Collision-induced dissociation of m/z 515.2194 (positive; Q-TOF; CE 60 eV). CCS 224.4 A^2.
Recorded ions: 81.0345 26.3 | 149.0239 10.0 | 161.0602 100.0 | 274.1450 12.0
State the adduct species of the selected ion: [2M+H]+
Deduce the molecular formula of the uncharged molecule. C15H15NO3
Formula, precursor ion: C30H31N2O6+
Predicted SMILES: CC1COc2ccc(C(=O)NCc3ccco3)cc21
